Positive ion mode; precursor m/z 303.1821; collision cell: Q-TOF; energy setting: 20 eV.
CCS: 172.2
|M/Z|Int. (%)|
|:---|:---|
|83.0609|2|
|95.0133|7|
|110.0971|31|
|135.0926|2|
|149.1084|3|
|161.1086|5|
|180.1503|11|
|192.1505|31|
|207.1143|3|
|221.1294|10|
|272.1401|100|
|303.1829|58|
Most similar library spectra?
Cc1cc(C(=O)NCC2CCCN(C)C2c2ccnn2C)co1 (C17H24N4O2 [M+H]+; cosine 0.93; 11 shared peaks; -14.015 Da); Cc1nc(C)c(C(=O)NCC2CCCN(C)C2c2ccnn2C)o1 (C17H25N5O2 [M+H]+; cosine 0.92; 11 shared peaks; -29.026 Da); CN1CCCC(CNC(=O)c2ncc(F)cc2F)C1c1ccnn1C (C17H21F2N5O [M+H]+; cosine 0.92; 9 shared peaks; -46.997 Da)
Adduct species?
[M+H]+
Possible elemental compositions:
C9H22N10S (-0.5 ppm), C16H22N4O2 (+1.8 ppm), C15H27ClN2O2 (-4.2 ppm), C15H26O6 (+6.2 ppm), C14H21F3N4 (+9.9 ppm); 16 CHNOPSFCl formulas within 10 ppm
Neutral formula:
C16H22N4O2
Give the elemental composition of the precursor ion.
C16H23N4O2+
Write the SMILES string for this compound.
c1(C(=O)NCC2CCCN(C)C2c2ccnn2C)ccoc1
